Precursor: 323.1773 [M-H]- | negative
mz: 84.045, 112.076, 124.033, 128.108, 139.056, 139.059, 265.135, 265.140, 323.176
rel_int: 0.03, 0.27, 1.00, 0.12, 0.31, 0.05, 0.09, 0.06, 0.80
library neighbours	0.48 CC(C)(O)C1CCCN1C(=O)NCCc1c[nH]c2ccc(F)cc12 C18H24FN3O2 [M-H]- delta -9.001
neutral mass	324.1849
formula	C17H25FN2O3
groups	alcohol, methoxy, urea, benzene ring, pyrrolidine, aryl fluoride
smiles	COc1cc(CCNC(=O)N2CCCC2C(C)(C)O)ccc1F
instrument	Bruker timsTOF Pro 2
collision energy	20/40/60 eV combined
ccs	176.4
